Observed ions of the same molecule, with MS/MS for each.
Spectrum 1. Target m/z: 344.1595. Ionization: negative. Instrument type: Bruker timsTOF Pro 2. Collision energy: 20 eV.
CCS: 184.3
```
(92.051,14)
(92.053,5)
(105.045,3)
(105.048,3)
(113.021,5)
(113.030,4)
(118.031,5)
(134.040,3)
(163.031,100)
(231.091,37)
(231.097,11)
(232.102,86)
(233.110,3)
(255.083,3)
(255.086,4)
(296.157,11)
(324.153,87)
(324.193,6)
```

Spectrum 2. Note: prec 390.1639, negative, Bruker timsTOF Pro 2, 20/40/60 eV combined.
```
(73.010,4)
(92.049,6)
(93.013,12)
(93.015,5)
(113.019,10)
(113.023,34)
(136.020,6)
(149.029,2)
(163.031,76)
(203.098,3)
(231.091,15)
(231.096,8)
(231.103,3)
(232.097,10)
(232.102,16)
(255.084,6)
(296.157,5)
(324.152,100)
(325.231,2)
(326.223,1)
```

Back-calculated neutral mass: 345.1668 from 344.1595 as [M-H]-; 345.1657 from 390.1639 as [M+HCOO]-.
FORMULA	C19H21F2N3O
FRAGMENTS	from the [M+HCOO]- precursor, 324.152 C19H19FN3O-; 232.102 C13H13FN2O-; 113.019 C6H3F2-; 93.013 C6H2F-; 92.049 C6H6N-
SMILES	O=C(NCc1cccnc1)N(Cc1cc(F)ccc1F)C1CCCC1
